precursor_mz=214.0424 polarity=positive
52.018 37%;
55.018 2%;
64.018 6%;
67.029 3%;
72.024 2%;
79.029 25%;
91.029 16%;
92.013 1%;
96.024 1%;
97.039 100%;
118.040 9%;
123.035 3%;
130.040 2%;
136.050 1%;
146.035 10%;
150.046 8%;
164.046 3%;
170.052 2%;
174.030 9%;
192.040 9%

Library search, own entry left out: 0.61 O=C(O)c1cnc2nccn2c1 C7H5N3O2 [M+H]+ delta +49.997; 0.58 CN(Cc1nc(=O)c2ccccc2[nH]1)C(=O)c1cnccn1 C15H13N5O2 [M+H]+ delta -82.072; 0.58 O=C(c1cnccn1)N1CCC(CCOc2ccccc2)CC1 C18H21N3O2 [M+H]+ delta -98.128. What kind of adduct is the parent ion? [M+H]+. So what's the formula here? C8H5F2N3O2. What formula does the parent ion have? C8H6F2N3O2+. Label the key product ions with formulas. 174.030 C8H4N3O2+, 150.046 C7H5FN3+, 146.035 C7H4N3O+, 118.040 C6H4N3+. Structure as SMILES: FC(F)c1nc2cnccn2c1C(=O)O. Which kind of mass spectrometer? Orbitrap ID-X. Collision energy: NCE 60%.
